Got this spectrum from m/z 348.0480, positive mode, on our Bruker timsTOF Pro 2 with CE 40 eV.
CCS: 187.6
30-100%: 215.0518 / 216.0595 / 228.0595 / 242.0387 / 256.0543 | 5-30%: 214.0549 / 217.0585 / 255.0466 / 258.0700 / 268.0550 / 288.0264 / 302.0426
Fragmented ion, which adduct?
[M+H]+
What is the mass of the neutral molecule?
347.0398
Calculated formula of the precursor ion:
C15H14N3O3S2+
Fragment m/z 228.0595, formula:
C12H10N3S+
Loss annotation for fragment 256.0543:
C2H4O2S
Molecular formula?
C15H13N3O3S2
Can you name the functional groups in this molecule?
carboxylic acid; amide; thioether; benzene ring; imidazole; thiazole
In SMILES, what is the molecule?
O=C(O)CSCC(=O)Nc1ccc(-c2cn3ccsc3n2)cc1
